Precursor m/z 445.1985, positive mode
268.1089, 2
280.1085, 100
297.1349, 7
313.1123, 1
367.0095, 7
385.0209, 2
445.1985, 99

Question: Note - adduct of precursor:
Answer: [M+H]+
Question: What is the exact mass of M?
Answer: 444.1910
Question: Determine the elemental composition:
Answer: C24H24N6O3
Question: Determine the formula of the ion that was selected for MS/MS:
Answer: C24H25N6O3+
Question: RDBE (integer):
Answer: 16
Question: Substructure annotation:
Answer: amide; methoxy; benzene ring; pyrazole; pyrimidine
Question: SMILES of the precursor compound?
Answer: COc1ccc(-c2cc3nc4c(c(=O)n3[nH]2)CN(C(=O)c2n[nH]c3c2CCCC3)CC4)cc1
Question: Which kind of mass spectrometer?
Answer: Orbitrap ID-X
Question: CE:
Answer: NCE 20%
